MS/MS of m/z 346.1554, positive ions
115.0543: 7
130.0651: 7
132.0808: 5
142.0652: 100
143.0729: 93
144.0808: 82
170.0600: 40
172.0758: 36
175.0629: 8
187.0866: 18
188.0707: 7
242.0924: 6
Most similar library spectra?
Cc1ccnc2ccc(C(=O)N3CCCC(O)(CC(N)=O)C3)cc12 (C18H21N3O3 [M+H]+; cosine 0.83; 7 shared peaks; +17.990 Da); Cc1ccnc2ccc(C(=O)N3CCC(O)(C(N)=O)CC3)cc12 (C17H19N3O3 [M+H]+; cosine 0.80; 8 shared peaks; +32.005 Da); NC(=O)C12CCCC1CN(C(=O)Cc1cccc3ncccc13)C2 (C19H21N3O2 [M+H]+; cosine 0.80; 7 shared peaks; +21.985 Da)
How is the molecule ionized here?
[M+H]+
Formulas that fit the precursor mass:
C13H21ClFN7O (+0.3 ppm), C21H19N3O2 (+1.1 ppm), C9H22F2N7O3P (-2.5 ppm), C10H22ClF2N7O2 (-3.0 ppm), C11H25FN3O6P (+4.7 ppm); 32 CHNOPSFCl formulas within 5 ppm
Molecular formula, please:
C21H19N3O2
Annotated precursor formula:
C21H20N3O2+
Fragment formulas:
172.0758 C11H10NO+; 170.0600 C11H8NO+; 144.0808 C10H10N+; 143.0729 C10H9N+; 142.0652 C10H8N+
2D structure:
Cc1ccnc2ccc(C(=O)N3Cc4ccccc4CC3C(N)=O)cc12
MS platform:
Orbitrap ID-X
Which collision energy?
NCE 60
